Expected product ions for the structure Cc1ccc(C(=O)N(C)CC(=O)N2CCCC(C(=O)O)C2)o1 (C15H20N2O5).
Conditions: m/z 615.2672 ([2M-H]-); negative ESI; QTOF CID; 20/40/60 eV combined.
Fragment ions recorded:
307.130  100 [C15H19N2O5-] | 128.072  27 [C6H10NO2-] | 181.099  14 [C9H13N2O2-] | 166.075  7 [C8H10N2O2-]
Collision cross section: 231.9
